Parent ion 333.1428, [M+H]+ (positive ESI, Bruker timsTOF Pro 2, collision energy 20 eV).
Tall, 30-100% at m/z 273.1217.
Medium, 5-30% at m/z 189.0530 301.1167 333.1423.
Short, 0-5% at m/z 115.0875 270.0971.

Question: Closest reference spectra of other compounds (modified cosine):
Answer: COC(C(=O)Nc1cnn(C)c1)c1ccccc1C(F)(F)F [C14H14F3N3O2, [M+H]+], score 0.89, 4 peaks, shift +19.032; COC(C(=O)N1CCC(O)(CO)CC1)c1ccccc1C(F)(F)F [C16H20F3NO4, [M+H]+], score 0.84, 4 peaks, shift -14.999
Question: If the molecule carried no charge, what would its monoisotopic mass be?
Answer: 332.1348
Question: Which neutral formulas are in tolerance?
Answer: C16H23F2O3P (+0.7 ppm), C10H23ClF2N6S (-1.9 ppm), C15H19F3N2O3 (+2.2 ppm); 61 CHNOPSFCl formulas within 10 ppm
Question: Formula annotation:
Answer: C15H19F3N2O3
Question: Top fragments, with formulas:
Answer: 301.1167 C14H16F3N2O2+; 273.1217 C13H16F3N2O+; 189.0530 C9H8F3O+; 115.0875 C5H11N2O+
Question: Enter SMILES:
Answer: CON1CCN(C(=O)C(OC)c2ccccc2C(F)(F)F)CC1
